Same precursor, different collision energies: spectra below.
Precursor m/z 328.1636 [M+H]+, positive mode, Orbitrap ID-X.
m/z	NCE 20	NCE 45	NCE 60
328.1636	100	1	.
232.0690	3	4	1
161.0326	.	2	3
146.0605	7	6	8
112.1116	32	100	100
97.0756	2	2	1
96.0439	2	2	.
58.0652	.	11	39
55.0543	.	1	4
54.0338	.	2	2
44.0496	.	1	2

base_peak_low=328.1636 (C16H21F3N3O+); base_peak_high=112.1116 (C7H14N+)
Question: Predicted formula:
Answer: C16H20F3N3O
Question: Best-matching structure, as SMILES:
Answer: O=C(CN1CCCCCC1)NN=Cc1cccc(C(F)(F)F)c1
